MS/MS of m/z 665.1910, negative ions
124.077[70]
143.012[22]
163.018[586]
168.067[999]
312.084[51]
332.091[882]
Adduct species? [2M-H]-. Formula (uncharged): C15H15F4NO3. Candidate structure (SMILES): O=C(NC1CCC(C(=O)O)CC1)c1cccc(C(F)(F)F)c1F. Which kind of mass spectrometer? Bruker timsTOF Pro 2. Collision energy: 60 eV. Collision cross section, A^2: 242.1.
